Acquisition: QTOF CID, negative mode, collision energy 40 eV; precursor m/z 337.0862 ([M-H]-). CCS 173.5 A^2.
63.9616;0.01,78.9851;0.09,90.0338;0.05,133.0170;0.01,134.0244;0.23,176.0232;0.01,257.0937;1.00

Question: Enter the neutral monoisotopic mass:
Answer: 338.0936
Question: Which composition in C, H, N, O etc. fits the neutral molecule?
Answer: C15H18N2O5S
Question: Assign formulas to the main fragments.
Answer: 257.0937 C14H13N2O3-, 134.0244 C7H4NO2-, 78.9851 CH3O2S-
Question: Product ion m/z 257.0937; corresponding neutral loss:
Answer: CH4O2S
Question: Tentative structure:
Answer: c12cccc(C(=O)NCC3(S(C)(=O)=O)CCCC3)c1[nH]c(=O)o2
